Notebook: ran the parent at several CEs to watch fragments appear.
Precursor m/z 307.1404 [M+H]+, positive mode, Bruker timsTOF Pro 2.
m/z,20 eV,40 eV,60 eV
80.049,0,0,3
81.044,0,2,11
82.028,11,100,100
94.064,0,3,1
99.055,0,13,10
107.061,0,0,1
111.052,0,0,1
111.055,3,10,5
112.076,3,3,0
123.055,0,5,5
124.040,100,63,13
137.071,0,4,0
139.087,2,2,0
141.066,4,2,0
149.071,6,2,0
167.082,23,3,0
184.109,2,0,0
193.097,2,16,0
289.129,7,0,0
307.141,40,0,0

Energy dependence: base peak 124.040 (C6H6NO2+) at low CE -> 82.028 (C4H4NO+) at high CE.
Note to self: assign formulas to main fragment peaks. 193.097 C10H13N2O2+; 167.082 C8H11N2O2+; 124.040 C6H6NO2+; 99.055 C4H7N2O+; 82.028 C4H4NO+; 81.044 C4H5N2+. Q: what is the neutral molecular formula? C14H18N4O4. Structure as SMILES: c1(C)noc(C)c1C(=O)NC1COCC1Oc1cnn(C)c1.
